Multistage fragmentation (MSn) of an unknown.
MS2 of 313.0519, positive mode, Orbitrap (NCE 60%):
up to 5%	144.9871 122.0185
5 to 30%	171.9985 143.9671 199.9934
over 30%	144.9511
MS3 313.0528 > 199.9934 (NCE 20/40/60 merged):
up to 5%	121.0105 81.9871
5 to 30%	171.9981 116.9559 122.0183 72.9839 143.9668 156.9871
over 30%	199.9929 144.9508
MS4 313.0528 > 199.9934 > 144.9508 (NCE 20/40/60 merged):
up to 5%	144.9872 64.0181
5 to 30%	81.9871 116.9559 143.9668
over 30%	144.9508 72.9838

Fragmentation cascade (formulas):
C12H14ClN4O2S+ -(C4H7N3O)-> C8H7ClNOS+ -(C3H5N)-> C5H2ClOS+
adduct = [M+H]+
formula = C12H13ClN4O2S
smiles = CC(Cn1cccn1)(NC(=O)c1cscc1Cl)C(N)=O
